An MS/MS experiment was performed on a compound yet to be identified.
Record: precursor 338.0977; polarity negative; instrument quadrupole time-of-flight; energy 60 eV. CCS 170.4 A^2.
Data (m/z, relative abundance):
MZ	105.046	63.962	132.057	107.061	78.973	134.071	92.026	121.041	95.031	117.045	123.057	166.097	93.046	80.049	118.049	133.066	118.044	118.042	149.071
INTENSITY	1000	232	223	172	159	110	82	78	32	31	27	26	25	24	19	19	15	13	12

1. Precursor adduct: [M-H]-
2. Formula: C15H18FN3O3S
3. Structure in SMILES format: [nH]1ccnc1C1CC(OC)CN1S(=O)(=O)Cc1ccc(F)cc1
